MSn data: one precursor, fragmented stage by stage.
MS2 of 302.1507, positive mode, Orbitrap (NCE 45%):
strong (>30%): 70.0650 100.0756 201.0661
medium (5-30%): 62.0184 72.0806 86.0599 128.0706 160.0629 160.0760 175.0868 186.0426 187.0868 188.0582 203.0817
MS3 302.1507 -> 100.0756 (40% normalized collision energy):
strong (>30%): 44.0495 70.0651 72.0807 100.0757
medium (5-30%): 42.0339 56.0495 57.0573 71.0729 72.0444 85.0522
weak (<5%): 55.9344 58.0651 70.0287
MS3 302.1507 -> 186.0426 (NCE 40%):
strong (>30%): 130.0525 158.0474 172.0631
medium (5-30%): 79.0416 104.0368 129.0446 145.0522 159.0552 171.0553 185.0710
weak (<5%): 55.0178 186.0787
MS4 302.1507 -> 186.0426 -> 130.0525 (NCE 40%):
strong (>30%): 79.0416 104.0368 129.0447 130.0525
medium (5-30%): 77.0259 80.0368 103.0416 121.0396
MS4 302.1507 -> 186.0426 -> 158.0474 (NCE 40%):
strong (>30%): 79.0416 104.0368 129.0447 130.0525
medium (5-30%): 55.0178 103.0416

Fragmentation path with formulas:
C16H20N3O3+ -(C11H10N2O2)-> C5H10NO+
C16H20N3O3+ -(C6H14NO)-> C10H6N2O2+ -(C2O2)-> C8H6N2+
C16H20N3O3+ -(C6H14NO)-> C10H6N2O2+ -(CO)-> C9H6N2O+
{"adduct": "[M+H]+", "formula": "C16H19N3O3", "smiles": "COc1ccc(NC(=O)C2CN(C)CCO2)c2cccnc12"}
